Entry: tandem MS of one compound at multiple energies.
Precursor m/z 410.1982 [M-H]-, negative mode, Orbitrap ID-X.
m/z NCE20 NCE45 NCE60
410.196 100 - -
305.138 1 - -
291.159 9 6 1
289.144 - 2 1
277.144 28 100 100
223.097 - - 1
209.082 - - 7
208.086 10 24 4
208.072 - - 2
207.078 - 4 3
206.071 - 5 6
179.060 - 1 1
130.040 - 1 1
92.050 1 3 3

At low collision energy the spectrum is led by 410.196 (C25H24N5O-); at high energy, 277.144 (C17H17N4-) takes over.
Note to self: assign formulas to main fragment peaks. 277.144 C17H17N4-; 208.086 C13H10N3-. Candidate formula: C25H25N5O. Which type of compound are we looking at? Organoheterocyclic compounds > Pyrroles > Substituted pyrroles. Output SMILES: O=C(Cn1cc(-c2ccccc2)c2ncnc(N3CCCCC3)c21)Nc1ccccc1. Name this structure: N-PHENYL-2-[7-PHENYL-4-(PIPERIDIN-1-YL)-5H-PYRROLO[3,2-D]PYRIMIDIN-5-YL]ACETAMIDE.
